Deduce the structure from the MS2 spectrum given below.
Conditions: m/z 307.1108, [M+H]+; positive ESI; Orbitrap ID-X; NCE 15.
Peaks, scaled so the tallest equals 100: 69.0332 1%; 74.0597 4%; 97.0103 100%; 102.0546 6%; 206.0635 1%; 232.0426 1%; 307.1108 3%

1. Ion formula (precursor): C15H19N2O3S+
2. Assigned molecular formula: C15H18N2O3S
3. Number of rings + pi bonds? 8
4. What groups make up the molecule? amide; methoxy; thiophene
5. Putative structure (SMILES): COCCN(Cc1ccsc1)C(=O)c1cc(C2CC2)on1
